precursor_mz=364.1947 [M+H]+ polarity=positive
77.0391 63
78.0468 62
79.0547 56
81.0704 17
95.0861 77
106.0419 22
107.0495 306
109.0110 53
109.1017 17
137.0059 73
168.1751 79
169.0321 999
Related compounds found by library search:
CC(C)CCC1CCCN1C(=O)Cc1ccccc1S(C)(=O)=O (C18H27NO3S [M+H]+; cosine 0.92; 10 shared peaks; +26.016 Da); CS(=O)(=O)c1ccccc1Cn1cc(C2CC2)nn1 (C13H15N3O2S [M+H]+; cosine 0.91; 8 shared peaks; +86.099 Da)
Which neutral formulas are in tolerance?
C20H29NO3S (+1.7 ppm), C12H26ClN9O2 (-6.5 ppm), C10H24F3N7O4 (+8.9 ppm); 40 CHNOPSFCl formulas within 10 ppm
Which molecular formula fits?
C20H29NO3S
Annotated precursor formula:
C20H30NO3S+
The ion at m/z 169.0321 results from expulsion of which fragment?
C12H21NO
Motif-indicating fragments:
77.0391 = phenyl
SMILES:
CC1CCN(C(=O)Cc2ccccc2S(C)(=O)=O)CC12CCCCC2
Instrument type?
Bruker timsTOF Pro 2
Collision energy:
60 eV
CCS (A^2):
185.2
